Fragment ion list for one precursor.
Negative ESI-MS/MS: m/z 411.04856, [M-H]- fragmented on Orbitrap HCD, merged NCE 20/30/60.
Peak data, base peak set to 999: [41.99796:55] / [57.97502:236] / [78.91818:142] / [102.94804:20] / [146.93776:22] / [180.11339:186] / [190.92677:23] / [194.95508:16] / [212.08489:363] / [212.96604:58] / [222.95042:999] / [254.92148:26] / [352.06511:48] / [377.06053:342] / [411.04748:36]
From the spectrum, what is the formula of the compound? C16H21BrN4O2S. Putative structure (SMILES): O=C(CCN1CCCCC1)NNC(=S)NC(=O)c1ccc(Br)cc1.
